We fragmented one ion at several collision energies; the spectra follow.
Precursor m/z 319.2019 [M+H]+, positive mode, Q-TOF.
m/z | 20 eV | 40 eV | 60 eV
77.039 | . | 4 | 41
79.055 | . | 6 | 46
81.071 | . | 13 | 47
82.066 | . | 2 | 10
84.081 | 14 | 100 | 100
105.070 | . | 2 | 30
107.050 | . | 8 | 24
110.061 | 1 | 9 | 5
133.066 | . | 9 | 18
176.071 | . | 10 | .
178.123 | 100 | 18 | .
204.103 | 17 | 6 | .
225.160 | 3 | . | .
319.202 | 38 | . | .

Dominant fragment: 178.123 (C11H16NO+) at low energy, 84.081 (C5H10N+) at high energy.
- Propose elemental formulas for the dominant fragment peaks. 204.103 C12H14NO2+; 178.123 C11H16NO+; 176.071 C10H10NO2+; 133.066 C9H9O+; 107.050 C7H7O+; 105.070 C8H9+; 84.081 C5H10N+; 82.066 C5H8N+
- Formula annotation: C18H26N2O3
- Compound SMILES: OC1CCC(NC(=O)N2CCC(Oc3ccccc3)CC2)CC1
